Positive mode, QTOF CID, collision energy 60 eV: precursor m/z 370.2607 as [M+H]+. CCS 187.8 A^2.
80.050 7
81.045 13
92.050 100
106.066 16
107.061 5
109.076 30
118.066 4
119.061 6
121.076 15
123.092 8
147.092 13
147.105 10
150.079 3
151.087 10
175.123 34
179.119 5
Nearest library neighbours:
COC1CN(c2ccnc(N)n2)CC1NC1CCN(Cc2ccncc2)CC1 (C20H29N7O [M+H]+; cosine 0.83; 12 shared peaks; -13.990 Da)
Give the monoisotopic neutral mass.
369.2529
Based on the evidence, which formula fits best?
C21H31N5O
Identify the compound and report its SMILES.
CCn1cc(C2OCCCC2NC2CCN(Cc3ccncc3)CC2)cn1
Give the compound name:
N-[(2R,3S)-2-(1-ethyl-1H-pyrazol-4-yl)oxan-3-yl]-1-[(pyridin-4-yl)methyl]piperidin-4-amine
